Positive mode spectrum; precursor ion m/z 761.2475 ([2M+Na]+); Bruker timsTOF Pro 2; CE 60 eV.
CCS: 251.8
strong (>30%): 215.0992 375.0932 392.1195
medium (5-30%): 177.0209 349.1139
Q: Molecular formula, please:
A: C20H17F2N3O2
Q: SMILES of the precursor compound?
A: c1(-n2nc(COc3cccc(F)c3C(N)=O)c3c2CCC3)ccc(F)cc1
